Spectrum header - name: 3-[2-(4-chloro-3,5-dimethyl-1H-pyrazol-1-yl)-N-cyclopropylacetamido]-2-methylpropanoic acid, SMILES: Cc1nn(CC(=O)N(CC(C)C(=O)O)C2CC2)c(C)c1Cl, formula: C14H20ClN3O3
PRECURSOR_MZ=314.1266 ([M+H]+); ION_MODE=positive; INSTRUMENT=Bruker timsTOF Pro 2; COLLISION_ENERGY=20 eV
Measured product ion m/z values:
x = np.array([314.1273,143.0376,210.0797,296.1166,189.0433,240.0904,126.0921,171.0690])
intensity = np.array([100,96,59,24,10,9,9,7])
